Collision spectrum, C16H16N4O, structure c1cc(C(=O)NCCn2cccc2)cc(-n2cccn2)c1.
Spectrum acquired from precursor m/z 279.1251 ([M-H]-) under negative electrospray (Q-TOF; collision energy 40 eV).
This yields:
Large (above 30% of base peak):
66.0357 [C4H4N-]; 67.0310 [C3H3N2-]; 143.0611 [C9H7N2-]
